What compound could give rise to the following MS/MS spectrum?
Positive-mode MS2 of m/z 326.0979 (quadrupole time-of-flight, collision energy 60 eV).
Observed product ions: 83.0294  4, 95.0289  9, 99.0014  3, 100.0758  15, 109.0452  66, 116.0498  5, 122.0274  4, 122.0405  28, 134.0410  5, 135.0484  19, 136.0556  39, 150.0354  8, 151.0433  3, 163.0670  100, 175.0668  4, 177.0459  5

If [M+H]+ is correct, the neutral compound is 326.0979 - 1.0073 = 325.0906 Da.
Formula: C14H16FN3O3S, +3.0 ppm, RDBE 8 (one of 67 candidates at 10 ppm).
Peak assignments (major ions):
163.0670 C9H8FN2+, loss of C5H9NO3S
122.0274 C3H8NO2S+, loss of C11H9FN2O
109.0452 C7H6F+, loss of C7H11N3O3S; fluorobenzyl
100.0758 C5H10NO+, loss of C9H7FN2O2S
99.0014 C3H3N2S+, loss of C11H14FNO3
95.0289 C6H4F+, loss of C8H13N3O3S
Formula C14H16FN3O3S - structure CC(=O)NCCCS(=O)(=O)c1nccn1-c1cccc(F)c1.
